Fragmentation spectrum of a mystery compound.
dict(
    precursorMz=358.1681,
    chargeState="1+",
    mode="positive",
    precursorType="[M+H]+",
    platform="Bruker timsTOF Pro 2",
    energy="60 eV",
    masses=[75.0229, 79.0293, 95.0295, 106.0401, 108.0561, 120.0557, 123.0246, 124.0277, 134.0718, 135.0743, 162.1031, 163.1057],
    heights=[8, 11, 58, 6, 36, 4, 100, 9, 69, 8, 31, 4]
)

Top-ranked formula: C18H20FN5O2. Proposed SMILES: C1C(NC(=O)CNC(=O)c2ccc(F)cc2)CCCN1c1ncccn1.
